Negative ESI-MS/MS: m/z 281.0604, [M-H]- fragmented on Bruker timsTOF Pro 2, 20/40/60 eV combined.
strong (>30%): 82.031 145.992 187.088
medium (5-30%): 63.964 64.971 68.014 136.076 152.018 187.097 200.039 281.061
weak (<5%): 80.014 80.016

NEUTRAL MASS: 282.0674
PRECURSOR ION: C12H13N2O4S-
FORMULA: C12H14N2O4S
GROUPS: alcohol, sulfonamide, benzene ring
SMILES: O=S(=O)(Cc1ccon1)NC(CO)c1ccccc1
